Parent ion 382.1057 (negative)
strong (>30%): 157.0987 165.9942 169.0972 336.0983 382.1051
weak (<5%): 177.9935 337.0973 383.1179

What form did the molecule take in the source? [M+HCOO]-
Best-fit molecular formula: C13H18F3N3O2S
Structure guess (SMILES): O=C(NCCc1nc(C(F)(F)F)cs1)NC1CCC(O)CC1
MS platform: Bruker timsTOF Pro 2
CE: 20 eV
Collision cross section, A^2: 187.6
